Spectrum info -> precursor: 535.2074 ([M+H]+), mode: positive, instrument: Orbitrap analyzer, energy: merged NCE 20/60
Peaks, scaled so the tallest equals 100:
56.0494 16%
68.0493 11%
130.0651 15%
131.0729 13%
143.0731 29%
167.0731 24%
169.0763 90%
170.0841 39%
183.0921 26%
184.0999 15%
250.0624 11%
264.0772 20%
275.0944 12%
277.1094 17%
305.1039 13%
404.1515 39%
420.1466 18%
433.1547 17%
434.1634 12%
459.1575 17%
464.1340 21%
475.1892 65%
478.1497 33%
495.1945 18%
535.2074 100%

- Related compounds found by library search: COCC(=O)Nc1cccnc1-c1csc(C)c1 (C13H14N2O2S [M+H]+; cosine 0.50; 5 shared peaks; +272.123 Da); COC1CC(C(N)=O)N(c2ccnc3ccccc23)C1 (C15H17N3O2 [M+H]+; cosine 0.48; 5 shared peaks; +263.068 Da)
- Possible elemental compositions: C24H34Cl2F6N2 (-0.4 ppm), C38H27FO2 (+1.2 ppm), C28H25F3N6O2 (+1.9 ppm), C28H35ClO8 (-3.6 ppm), C24H34Cl2F2N4O3 (+4.7 ppm); 225 CHNOPSFCl formulas within 5 ppm
- Anyone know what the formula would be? C28H25F3N6O2
- Structural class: Organoheterocyclic compounds > Quinolines and derivatives > Imidazoquinolines
- What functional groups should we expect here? methoxy, secondary amine, aniline nitrogen, benzene ring, pyridine, piperazine, imidazole
- Which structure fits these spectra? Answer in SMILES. COc1ccc(-c2ccc3ncc4c(c3c2)n(-c2ccc(N3CCNCC3)c(C(F)(F)F)c2)c(=O)n4C)cn1
